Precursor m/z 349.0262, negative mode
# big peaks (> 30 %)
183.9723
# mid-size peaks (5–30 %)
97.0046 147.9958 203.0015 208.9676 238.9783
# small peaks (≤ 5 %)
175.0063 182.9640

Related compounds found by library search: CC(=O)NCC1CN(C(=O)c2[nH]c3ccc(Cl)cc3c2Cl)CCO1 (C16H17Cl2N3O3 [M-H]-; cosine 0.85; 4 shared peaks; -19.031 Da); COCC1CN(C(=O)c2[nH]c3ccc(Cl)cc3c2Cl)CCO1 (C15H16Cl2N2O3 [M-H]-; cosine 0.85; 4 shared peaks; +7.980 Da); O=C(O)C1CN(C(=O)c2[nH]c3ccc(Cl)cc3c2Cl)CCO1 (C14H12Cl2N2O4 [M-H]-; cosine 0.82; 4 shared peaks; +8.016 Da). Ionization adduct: [M-H]-. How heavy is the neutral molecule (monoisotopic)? 350.0337. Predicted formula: C15H12Cl2N4O2. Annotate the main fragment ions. 238.9783 C10H5Cl2N2O-; 203.0015 C10H4ClN2O-; 183.9723 C8H4Cl2N-. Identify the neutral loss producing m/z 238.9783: C5H6N2O. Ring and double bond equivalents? 11. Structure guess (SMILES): O=C(NCc1nc(C2CC2)no1)c1[nH]c2ccc(Cl)cc2c1Cl. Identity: 3,5-dichloro-N-[(3-cyclopropyl-1,2,4-oxadiazol-5-yl)methyl]-1H-indole-2-carboxamide. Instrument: Bruker timsTOF Pro 2. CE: 40 eV. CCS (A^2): 184.3.
